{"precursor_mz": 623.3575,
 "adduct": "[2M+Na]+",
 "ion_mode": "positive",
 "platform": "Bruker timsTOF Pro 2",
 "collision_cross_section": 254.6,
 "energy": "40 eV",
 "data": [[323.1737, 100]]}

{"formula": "C18H24N2O2", "rdbe": "8"}
